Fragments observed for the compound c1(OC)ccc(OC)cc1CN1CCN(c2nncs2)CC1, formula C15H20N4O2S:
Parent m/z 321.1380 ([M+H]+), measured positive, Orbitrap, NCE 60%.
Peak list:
high [>30%]: [91.0538 [C7H7+] 121.0645 [C8H9O+]]
mid [5-30%]: [95.0488 [C6H7O+] 123.0801 [C8H11O+] 139.0751 [C8H11O2+] 151.0751 [C9H11O2+]]
low [<5%]: [77.0382 [C6H5+] 78.0461 [C6H6+] 93.0695 [C7H9+] 105.0443 106.0409 108.0565 149.0707]
